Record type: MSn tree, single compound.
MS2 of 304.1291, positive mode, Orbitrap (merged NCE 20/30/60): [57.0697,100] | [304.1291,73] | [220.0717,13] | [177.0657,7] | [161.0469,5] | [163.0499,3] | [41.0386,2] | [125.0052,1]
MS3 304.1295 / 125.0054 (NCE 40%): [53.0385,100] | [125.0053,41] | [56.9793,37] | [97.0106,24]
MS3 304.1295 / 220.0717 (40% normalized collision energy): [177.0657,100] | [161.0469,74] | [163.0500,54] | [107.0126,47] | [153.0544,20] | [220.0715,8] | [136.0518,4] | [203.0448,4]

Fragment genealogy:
C15H18N3O4+, minus C5H8O gives C10H10N3O3+
adduct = [M+H]+
formula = C15H17N3O4
smiles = CC(C)(C)C(=O)Nc1nnc(-c2ccc3c(c2)OCCO3)o1
